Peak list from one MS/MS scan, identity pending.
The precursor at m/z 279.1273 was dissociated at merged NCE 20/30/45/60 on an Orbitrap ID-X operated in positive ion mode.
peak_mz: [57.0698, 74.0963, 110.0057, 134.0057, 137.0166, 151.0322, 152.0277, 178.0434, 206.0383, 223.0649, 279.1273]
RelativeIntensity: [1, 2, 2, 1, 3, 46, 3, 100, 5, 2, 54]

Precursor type [M+H]+; M(neutral) = 279.1273 - 1.0073 = 278.1200 Da.
Candidates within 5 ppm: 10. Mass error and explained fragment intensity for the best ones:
C13H18N4OS -0.4 ppm, 100%
C7H17F3N4O4 -0.6 ppm, 68%
C12H20ClFN2O2 +1.0 ppm, 98%
C11H20FN2O3P +1.7 ppm, 96%
C10H16F2N4O3 +3.5 ppm, 64%
Parsimony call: C13H18N4OS (-0.4 ppm, RDBE 7) beats C12H20ClFN2O2, which covers the fragments equally but needs more heteroatom kinds.
Assign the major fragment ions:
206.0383 C9H8N3OS+, loss of C4H11N
178.0434 C8H8N3S+, loss of C5H11NO
137.0166 C6H5N2S+, loss of C7H14N2O
Candidate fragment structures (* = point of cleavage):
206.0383 *C(=O)C(C)Nc1ncnc2ccsc12
178.0434 *C(C)Nc1ncnc2ccsc12
137.0166 *c1ncnc2ccsc12
What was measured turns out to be CC(Nc1ncnc2ccsc12)C(=O)NC(C)(C)C, i.e. C13H18N4OS.
Stereoisomers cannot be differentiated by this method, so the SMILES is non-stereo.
